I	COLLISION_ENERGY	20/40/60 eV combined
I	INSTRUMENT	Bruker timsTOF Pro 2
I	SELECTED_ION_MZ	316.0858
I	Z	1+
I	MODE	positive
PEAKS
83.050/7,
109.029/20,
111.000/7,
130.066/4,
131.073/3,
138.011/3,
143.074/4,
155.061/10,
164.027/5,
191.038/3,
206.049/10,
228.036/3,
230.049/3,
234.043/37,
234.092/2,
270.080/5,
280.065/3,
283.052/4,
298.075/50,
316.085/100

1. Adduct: [M+H]+
2. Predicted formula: C16H14ClN3O2
3. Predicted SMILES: Cc1cn(-c2ccc(Cl)cc2)nc1NC(=O)c1occc1C
